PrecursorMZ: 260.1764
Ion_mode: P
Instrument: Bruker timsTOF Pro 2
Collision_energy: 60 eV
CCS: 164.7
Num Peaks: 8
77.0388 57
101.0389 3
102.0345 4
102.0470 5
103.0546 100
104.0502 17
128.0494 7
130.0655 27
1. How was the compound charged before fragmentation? [M+H]+
2. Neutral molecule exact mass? 259.1685
3. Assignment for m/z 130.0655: C9H8N+
4. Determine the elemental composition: C15H21N3O
5. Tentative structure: CCC(C)(C)NC(=O)NC(C)c1cccc(C#N)c1
